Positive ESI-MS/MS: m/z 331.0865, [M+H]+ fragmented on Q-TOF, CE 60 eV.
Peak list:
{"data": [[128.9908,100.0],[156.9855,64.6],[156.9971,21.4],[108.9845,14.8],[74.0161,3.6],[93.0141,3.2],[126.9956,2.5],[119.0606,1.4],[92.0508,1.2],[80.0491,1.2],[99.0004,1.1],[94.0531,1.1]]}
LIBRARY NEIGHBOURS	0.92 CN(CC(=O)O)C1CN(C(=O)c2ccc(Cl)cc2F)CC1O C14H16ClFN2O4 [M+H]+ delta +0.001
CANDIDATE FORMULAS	C10H17F2N2O6P (0.0 ppm), C14H22Cl2F2S (+1.5 ppm), C14H16ClFN2O4 (+2.9 ppm), C11H16F2O9 (+9.0 ppm); 85 CHNOPSFCl formulas within 10 ppm
FORMULA	C14H16ClFN2O4
FRAGMENTS	156.9855 C7H3ClFO+, 128.9908 C6H3ClF+, 108.9845 C6H2Cl+, 93.0141 C6H2F+
RDBE	7
SMILES	CN(CC(=O)O)C1CN(C(=O)c2cccc(F)c2Cl)CC1O
